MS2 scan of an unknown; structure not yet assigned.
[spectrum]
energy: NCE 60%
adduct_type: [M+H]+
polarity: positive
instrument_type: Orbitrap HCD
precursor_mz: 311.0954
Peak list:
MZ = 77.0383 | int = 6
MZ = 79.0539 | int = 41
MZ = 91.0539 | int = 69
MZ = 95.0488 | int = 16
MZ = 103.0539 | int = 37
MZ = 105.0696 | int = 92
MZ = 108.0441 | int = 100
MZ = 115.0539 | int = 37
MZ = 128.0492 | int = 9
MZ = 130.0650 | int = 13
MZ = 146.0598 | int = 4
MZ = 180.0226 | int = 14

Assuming [M+H]+, what neutral mass results? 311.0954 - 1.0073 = 310.0881 Da.
Against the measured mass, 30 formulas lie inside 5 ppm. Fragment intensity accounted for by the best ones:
C13H12F2N4O3 +1.2 ppm, 97%
C16H14N4OS -2.3 ppm, 100%
C18H15ClN2O +2.7 ppm, 97%
C17H15N2O2P +3.3 ppm, 97%
Formula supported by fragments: C16H14N4OS, -2.3 ppm, RDBE 12.
Breaking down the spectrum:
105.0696 C8H9+, loss of C8H6N4OS
103.0539 C8H7+, loss of C8H8N4OS
91.0539 C7H7+, loss of C9H8N4OS; benzyl/tropylium
79.0539 C6H7+, loss of C10H8N4OS
77.0383 C6H5+, loss of C10H10N4OS; phenyl
Suggested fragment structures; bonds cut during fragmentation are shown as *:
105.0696 *CCc1ccccc1
103.0539 *CCc1ccccc1
91.0539 *Cc1ccccc1
79.0539 *c1ccccc1
It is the C16H14N4OS compound drawn as c1(CCc2ccccc2)nn2c(-c3ccoc3C)nnc2s1.
